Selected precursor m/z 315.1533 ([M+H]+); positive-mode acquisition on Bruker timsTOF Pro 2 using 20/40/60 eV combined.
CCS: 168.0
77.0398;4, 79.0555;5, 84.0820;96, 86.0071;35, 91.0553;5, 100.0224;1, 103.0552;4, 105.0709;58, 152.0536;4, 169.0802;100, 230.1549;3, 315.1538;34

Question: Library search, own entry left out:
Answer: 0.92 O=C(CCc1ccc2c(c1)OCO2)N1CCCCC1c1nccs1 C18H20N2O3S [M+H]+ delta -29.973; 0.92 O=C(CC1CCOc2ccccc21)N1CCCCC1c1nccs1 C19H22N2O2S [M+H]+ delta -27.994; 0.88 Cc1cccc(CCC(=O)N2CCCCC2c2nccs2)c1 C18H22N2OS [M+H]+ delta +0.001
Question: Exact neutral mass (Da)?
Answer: 314.1453
Question: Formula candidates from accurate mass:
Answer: C18H22N2OS (+2.4 ppm), C16H24FO3P (+4.2 ppm), C14H28ClFO2S (-7.1 ppm), C10H19ClN10 (-7.1 ppm); 41 CHNOPSFCl formulas within 10 ppm
Question: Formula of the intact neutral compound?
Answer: C18H22N2OS
Question: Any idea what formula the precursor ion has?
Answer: C18H23N2OS+
Question: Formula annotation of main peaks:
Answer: 169.0802 C8H13N2S+, 105.0709 C8H9+, 91.0553 C7H7+, 86.0071 C3H4NS+, 84.0820 C5H10N+
Question: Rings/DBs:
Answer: 9
Question: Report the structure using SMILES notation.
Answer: CC(CC(=O)N1CCCCC1c1nccs1)c1ccccc1
